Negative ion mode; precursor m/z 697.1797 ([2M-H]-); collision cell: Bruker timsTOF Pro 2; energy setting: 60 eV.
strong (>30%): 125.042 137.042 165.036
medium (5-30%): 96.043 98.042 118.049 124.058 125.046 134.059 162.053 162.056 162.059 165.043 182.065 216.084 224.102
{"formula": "C15H15F4NO4", "groups": "carboxylic acid, amide, benzene ring, pyrrolidine, trifluoromethyl, aryl fluoride", "smiles": "Cc1ccc(F)c(OCC(=O)N2CCC(C(=O)O)(C(F)(F)F)C2)c1"}
